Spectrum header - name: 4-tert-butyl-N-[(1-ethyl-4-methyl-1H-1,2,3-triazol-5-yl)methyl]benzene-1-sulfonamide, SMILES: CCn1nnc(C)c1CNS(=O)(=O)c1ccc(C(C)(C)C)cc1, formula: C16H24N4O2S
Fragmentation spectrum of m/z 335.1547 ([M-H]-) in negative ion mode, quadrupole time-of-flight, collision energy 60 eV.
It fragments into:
63.961 4 O2S-
78.972 4 HNO2S-
79.029 6 C4H3N2-
79.981 17 H2NO2S-
82.065 33
132.081 45
133.102 61 C10H13-
146.099 7
147.106 6
148.113 38
149.096 22
181.034 11 C9H9O2S-
196.043 78 C9H10NO2S-
197.057 100
197.110 5
212.075 93 C10H14NO2S-
247.054 4
261.070 37
263.083 4
277.100 21
